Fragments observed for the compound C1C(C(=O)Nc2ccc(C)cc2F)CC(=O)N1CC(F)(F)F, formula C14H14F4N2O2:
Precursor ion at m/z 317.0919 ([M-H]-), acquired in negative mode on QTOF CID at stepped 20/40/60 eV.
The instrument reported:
+++ (> 30 %): m/z 132.046, 297.086, 317.093
++ (5–30 %): m/z 104.051, 112.021, 124.057, 158.061, 160.021, 172.077, 180.028, 186.057, 206.063, 209.072, 237.068, 257.073, 277.080
Collision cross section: 170.5
